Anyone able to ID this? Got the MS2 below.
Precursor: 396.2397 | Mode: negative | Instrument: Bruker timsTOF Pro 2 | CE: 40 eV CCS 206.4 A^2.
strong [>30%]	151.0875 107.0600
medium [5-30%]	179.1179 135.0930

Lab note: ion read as [M-H]-, so M = 396.2397 + 1.0073 = 397.2470 Da.
34 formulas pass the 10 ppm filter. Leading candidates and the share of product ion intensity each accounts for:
C17H32ClN9 +0.1 ppm, 100%
C22H31N5O2 -2.0 ppm, 100%
C20H30F3N5 +4.1 ppm, 100%
Tied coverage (C22H31N5O2 / C17H32ClN9). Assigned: C22H31N5O2 | -2.0 ppm | RDBE 10
Annotated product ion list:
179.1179 C10H15N2O-, loss of C12H15N3O
151.0875 C8H11N2O-, loss of C14H19N3O
135.0930 C8H11N2-, loss of C14H19N3O2
107.0600 C6H7N2-, loss of C16H23N3O2
What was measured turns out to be CCn1nc2c(c1C(=O)NCc1ccc(C)nc1N1CCCC1)CC(C)OC2C, i.e. C22H31N5O2.
